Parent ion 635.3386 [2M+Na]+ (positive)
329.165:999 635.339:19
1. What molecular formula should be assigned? C17H23FN2O2
2. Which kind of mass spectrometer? Bruker timsTOF Pro 2
3. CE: 20 eV
4. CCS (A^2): 252.1
